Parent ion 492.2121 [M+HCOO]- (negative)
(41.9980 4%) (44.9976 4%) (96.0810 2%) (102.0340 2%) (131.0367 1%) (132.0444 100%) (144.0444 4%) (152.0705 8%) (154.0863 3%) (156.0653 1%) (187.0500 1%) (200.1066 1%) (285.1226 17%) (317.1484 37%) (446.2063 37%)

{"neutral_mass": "447.2158", "candidate_formulas": "C26H32ClF2NO (-0.3 ppm), C20H30N7O3P (-2.0 ppm), C19H39Cl2NO6 (-3.5 ppm), C26H29N3O4 (-4.3 ppm), C17H25F4N9O (+4.6 ppm); 68 CHNOPSFCl formulas within 5 ppm", "formula": "C26H29N3O4", "fragments": "446.2063 C26H28N3O4-, 317.1484 C17H21N2O4-, 285.1226 C16H17N2O3-, 152.0705 C8H10NO2-, 144.0444 C9H6NO-, 132.0444 C8H6NO-, 44.9976 CHO2-, 41.9980 CNO-", "diagnostic_ions": "41.9980 = cyanate", "name": "EiM08-03966", "smiles": "COC(=O)C(Cc1c[nH]c2ccccc12)NC(=O)C(CC(C)C)N1Cc2ccccc2C1=O", "instrument": "Orbitrap ID-X", "collision_energy": "merged NCE 15/20/60"}
